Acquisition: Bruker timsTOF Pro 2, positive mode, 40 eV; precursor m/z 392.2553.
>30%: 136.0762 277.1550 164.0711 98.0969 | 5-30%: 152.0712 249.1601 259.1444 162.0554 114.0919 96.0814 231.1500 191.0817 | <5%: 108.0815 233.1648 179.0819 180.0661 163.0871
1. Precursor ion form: [M+H]+
2. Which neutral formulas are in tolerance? C14H30F5N7 (-0.7 ppm), C21H33N3O4 (+2.3 ppm), C16H34ClN7O2 (+4.5 ppm), C18H37N3O4S (-6.3 ppm), C21H36ClF2NO (+6.8 ppm); 34 CHNOPSFCl formulas within 10 ppm
3. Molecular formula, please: C21H33N3O4
4. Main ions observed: 277.1550 C15H21N2O3+; 259.1444 C15H19N2O2+; 249.1601 C14H21N2O2+; 164.0711 C9H10NO2+; 162.0554 C9H8NO2+; 136.0762 C8H10NO+; 114.0919 C6H12NO+; 98.0969 C6H12N+
5. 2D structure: Cc1cn(C)c(CC(=O)N2CCCC(C)(O)C2)c1C(=O)N1CCCC(C)(O)C1
